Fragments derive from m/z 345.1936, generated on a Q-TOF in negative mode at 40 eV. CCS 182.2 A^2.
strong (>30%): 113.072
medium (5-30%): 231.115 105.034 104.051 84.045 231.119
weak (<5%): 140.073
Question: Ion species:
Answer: [M-H]-
Question: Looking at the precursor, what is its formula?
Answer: C18H25N4O3-
Question: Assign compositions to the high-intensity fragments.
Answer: 231.115 C13H15N2O2-; 140.073 C7H10NO2-; 113.072 C5H9N2O-; 105.034 C7H5O-; 104.051 C7H6N-; 84.045 C4H6NO-
Question: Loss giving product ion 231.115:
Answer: C5H10N2O
Question: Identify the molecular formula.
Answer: C18H26N4O3
Question: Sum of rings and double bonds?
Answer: 8
Question: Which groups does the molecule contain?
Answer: amide, lactam, urea, benzene ring
Question: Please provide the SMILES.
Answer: C1(=O)CCN(C(=O)NCc2cccc(C(=O)NC(C)CC)c2)CCN1
Question: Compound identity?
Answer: N-({3-[(butan-2-yl)carbamoyl]phenyl}methyl)-5-oxo-1,4-diazepane-1-carboxamide
